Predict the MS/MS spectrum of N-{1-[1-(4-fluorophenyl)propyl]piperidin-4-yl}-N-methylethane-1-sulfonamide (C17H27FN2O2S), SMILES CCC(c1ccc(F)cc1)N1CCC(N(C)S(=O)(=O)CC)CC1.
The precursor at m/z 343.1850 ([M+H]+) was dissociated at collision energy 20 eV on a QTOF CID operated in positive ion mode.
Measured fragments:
abundant (>30%): 84.081 [C5H10N+], 137.077 [C9H10F+], 207.117, 343.185 [C17H28FN2O2S+]. less abundant (5-30%): 109.045 [C7H6F+]. low abundance (<5%): 209.113, 220.150 [C14H19FN+].
